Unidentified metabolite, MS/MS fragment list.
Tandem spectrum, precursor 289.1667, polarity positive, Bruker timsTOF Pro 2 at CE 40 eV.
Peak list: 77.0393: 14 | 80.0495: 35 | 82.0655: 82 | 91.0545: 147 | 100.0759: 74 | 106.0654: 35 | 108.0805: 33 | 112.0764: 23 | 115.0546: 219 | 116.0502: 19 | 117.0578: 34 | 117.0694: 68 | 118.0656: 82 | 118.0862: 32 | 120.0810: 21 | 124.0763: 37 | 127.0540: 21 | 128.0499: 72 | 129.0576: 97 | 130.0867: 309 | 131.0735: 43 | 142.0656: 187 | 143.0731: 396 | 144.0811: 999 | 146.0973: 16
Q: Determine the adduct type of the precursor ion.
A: [M+H]+
Q: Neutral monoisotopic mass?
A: 288.1586
Q: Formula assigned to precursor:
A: C15H21N4O2+
Q: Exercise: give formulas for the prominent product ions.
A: 130.0867 C6H12NO2+, 118.0862 C5H12NO2+, 100.0759 C5H10NO+, 91.0545 C7H7+, 82.0655 C5H8N+, 80.0495 C5H6N+
Q: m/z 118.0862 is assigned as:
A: C5H12NO2+
Q: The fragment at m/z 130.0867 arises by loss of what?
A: C9H9N3
Q: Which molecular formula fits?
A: C15H20N4O2
Q: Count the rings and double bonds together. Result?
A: 8
Q: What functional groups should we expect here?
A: alcohol; tertiary amine; benzene ring; pyrrolidine
Q: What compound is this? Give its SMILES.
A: Cc1ccccc1-n1cc(CN2CC(O)CC2CO)nn1
